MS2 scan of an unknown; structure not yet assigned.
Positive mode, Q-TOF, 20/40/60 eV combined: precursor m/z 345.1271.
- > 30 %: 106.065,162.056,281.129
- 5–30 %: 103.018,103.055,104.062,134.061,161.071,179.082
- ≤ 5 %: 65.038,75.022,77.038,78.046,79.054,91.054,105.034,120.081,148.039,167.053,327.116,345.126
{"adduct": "[M+H]+", "neutral_mass": "344.1195", "precursor_ion": "C18H21N2O3S+", "fragments": "281.129 C17H17N2O2+, 179.082 C9H11N2O2+, 162.056 C9H8NO2+, 134.061 C8H8NO+, 106.065 C7H8N+, 104.062 C8H8+, 103.055 C8H7+, 103.018 C7H3O+", "diagnostic_ions": "77.038 = phenyl", "formula": "C18H20N2O3S", "rdbe": "10", "groups": "amide, benzene ring", "smiles": "c1ccccc1C(CS(C)=O)NC(=O)c1cccc(C(=O)NC)c1"}
